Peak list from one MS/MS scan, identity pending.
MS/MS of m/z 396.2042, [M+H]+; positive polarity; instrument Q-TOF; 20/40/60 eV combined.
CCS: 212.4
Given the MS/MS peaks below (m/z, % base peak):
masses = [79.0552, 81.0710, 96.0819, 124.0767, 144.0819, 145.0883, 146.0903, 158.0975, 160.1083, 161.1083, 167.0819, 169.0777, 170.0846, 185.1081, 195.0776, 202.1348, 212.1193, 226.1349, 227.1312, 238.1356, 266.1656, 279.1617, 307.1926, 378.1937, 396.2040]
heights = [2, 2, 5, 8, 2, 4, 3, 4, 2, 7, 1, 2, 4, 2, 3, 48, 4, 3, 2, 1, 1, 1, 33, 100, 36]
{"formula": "C21H25N5O3", "smiles": "Cc1cc(C)cc(-n2nc(NC(=O)C3CCC4(CC3)NC(=O)NC4=O)cc2C)c1", "name": "N-[1-(3,5-dimethylphenyl)-5-methyl-1H-pyrazol-3-yl]-2,4-dioxo-1,3-diazaspiro[4.5]decane-8-carboxamide"}
